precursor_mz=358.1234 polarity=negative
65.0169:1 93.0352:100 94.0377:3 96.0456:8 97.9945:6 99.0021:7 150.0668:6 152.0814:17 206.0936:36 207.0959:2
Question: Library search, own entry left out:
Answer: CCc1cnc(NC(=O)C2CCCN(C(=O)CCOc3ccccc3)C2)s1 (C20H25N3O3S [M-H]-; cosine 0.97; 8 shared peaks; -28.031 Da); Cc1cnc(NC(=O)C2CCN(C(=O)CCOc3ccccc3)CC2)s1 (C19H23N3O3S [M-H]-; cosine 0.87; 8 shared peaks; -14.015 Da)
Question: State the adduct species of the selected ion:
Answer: [M-H]-
Question: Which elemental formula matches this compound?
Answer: C18H21N3O3S
Question: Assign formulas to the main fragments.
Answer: 99.0021 C3H3N2S-, 97.9945 C3H2N2S-, 96.0456 C5H6NO-, 93.0352 C6H5O-
Question: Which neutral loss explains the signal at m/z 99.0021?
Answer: C15H17NO3
Question: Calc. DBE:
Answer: 10
Question: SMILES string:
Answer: O=C(Nc1nccs1)C1CCCN(C(=O)CCOc2ccccc2)C1
Question: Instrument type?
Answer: Bruker timsTOF Pro 2
Question: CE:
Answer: 60 eV
Question: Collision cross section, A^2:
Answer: 184.9
